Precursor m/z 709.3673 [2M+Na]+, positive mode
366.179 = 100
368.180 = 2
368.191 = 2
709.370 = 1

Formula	C19H25N3O3
Instrument	Bruker timsTOF Pro 2
Collision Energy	20 eV
Ccs	261.1
